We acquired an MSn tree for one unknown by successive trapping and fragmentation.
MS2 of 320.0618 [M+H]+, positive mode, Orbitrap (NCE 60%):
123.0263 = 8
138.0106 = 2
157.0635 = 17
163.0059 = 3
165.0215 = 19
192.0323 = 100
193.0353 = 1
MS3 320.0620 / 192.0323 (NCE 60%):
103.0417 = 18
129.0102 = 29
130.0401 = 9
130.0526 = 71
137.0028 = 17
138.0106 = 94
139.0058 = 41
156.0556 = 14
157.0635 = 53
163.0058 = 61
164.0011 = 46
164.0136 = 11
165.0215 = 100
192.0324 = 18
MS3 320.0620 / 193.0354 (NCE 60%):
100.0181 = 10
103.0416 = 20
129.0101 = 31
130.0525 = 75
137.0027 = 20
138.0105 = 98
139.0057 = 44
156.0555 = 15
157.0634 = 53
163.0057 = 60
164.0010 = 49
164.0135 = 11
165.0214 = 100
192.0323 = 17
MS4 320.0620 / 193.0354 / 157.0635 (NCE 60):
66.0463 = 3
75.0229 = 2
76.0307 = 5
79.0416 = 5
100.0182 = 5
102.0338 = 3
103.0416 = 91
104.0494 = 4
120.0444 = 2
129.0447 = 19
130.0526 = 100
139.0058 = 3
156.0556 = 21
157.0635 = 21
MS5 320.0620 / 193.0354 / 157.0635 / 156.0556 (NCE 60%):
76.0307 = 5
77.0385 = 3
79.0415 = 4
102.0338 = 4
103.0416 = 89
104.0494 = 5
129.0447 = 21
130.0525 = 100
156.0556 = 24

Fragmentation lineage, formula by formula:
C15H15ClN3OS+, minus C6H8OS gives C9H7ClN3+
What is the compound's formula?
C15H14ClN3OS
Suggested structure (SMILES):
OC(CCNc1ncnc2ccc(Cl)cc12)c1ccsc1
